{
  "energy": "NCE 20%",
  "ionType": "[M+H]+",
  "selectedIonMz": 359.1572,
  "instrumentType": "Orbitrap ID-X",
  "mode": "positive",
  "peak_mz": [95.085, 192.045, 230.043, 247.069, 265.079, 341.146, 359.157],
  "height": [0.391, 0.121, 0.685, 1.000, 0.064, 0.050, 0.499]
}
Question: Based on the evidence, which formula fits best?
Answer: C17H21F3N2O3
Question: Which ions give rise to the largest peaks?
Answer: 341.146 C17H20F3N2O2+; 247.069 C10H10F3N2O2+; 230.043 C10H7F3NO2+; 192.045 C10H7FNO2+; 95.085 C7H11+
Question: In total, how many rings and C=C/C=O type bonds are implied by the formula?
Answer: 7
Question: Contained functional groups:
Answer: amide, alcohol, benzene ring, trifluoromethyl
Question: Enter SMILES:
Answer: CC(=O)Nc1cc(C(=O)NC2CCC(CO)CC2)cc(C(F)(F)F)c1
